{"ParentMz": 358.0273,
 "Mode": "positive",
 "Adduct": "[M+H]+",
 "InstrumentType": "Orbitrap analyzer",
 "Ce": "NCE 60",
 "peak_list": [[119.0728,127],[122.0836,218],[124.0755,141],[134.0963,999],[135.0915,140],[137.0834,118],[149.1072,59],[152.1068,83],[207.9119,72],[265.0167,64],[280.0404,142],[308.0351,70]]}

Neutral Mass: 357.0202
Formula: C15H14Cl3N3O
Precursor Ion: C15H15Cl3N3O+
Smiles: Cc1ccnc(C(C)C)c1NC(=O)c1cc(Cl)c(Cl)nc1Cl
